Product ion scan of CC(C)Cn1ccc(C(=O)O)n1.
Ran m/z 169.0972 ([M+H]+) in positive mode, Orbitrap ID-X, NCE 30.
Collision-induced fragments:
{169.0972, 60} [C8H13N2O2+] {151.0866, 25} [C8H11N2O+] {123.0916, 4} [C7H11N2+] {113.0345, 23} [C4H5N2O2+] {109.0149, 4} {95.0239, 100} [C4H3N2O+] {57.0698, 27} [C4H9+] {41.0386, 2} [C3H5+]
